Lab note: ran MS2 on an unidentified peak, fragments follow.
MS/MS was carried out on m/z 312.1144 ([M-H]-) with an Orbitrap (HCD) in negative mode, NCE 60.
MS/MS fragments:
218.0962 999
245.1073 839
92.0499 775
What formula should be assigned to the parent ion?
C20H14N3O-
List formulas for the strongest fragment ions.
245.1073 C17H13N2-
What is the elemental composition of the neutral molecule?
C20H15N3O
Write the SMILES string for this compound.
N#CCC(=O)c1nn(-c2ccccc2)c2c1CCc1ccccc1-2
